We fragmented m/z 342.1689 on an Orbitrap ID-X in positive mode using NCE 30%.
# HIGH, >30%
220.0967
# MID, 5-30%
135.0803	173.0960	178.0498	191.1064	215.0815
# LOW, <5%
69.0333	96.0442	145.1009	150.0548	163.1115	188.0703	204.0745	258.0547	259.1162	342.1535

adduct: [M+H]+
fragments: 220.0967 C12H14NO3+, 191.1064 C12H15O2+, 178.0498 C9H8NO3+, 173.0960 C12H13O+, 135.0803 C9H11O+
formula: C20H23NO4
groups: ester; amide; methoxy; benzene ring
smiles: C(CCOc1ccc(C)cc1C)C(=O)Nc1cccc(C(=O)OC)c1
